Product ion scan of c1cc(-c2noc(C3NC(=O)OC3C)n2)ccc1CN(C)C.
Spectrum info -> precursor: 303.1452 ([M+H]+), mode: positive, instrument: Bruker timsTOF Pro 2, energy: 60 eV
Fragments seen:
132.045   1.00; 116.050   0.36; 77.038   0.26; 89.038   0.23; 159.055   0.07; 78.034   0.05; 102.047   0.05; 102.034   0.05; 131.060   0.04; 104.050   0.03
CCS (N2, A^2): 185.4
